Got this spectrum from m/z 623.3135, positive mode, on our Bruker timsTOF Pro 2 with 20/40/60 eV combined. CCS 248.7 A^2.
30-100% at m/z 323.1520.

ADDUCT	[2M+Na]+
FORMULA	C13H24N4O2S
PRECURSOR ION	C26H48N8NaO4S2+
